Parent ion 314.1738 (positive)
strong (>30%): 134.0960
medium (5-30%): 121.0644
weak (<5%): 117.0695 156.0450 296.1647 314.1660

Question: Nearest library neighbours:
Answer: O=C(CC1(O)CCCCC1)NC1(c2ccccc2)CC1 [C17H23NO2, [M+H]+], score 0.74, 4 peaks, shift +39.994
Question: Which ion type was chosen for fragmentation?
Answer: [M+H]+
Question: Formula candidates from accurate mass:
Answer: C11H27N3O5S (-2.0 ppm), C9H21F2N7O3 (-2.8 ppm), C19H23NO3 (-4.1 ppm); 15 CHNOPSFCl formulas within 5 ppm
Question: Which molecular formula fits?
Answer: C19H23NO3
Question: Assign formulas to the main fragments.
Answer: 134.0960 C9H12N+, 121.0644 C8H9O+
Question: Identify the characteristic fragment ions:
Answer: 121.0644 = methoxybenzyl
Question: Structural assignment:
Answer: COc1ccc(CCC(=O)NCC(C)(O)c2ccccc2)cc1
Question: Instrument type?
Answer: Orbitrap ID-X
Question: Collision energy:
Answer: 30% (normalized)
